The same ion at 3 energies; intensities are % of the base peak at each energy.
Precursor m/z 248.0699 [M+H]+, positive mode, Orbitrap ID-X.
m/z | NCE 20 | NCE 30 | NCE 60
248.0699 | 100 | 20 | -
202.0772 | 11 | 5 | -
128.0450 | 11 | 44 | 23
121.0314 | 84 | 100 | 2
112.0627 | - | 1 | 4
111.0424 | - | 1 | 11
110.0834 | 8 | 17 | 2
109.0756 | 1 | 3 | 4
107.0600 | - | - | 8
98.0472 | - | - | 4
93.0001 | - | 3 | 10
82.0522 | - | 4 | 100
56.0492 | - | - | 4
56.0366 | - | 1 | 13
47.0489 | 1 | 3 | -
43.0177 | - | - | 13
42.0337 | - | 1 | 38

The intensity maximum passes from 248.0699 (C8H14N3O4S+) at low energy to 82.0522 (C4H6N2+) at high energy.
FRAGMENTS: 202.0772 C8H14N2O2S+; 128.0450 C4H6N3O2+; 121.0314 C4H9O2S+; 111.0424 C4H5N3O+; 110.0834 C6H10N2+; 82.0522 C4H6N2+
FORMULA: C8H13N3O4S
SMILES: CCS(=O)(=O)CCn1c([N+](=O)[O-])cnc1C
NAME: tinidazole
